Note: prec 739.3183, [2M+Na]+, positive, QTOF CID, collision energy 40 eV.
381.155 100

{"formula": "C18H22N4O4"}
